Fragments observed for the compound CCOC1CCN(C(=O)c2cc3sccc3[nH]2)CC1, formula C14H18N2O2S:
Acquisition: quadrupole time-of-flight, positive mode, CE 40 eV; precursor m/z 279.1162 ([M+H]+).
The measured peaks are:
<m_z>84.0809 94.9954 122.0065 130.1234 136.0222 150.0016 207.0938 225.1033</m_z>
<abundance>84 7 34 22 4 100 3 3</abundance>
<annotation>"C5H10N+" "" "C6H4NS+" "C7H16NO+" "" "C7H4NOS+" "" ""</annotation>
CCS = 165.8
